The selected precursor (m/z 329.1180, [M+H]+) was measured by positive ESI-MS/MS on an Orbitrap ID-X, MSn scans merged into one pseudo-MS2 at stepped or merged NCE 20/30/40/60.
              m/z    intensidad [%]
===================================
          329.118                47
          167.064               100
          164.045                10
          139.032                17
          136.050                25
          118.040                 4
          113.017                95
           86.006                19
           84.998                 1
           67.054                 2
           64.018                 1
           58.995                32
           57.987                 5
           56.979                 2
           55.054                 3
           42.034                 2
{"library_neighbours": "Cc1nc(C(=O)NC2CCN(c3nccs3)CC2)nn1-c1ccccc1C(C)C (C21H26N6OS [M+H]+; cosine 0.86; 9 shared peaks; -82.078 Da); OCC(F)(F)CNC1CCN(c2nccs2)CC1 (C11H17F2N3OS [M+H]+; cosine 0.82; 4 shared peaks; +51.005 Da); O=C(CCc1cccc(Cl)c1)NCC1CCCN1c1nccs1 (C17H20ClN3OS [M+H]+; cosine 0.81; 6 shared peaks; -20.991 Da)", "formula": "C15H16N6OS", "fragments": "167.064 C8H11N2S+, 139.032 C6H7N2S+, 118.040 C6H4N3+, 113.017 C4H5N2S+, 86.006 C3H4NS+, 55.054 C4H7+", "groups": "amide; pyridine; piperidine; imidazole; thiazole", "smiles": "C1(NC(=O)c2ccc3[nH]cnc3n2)CCN(c2nccs2)CC1"}
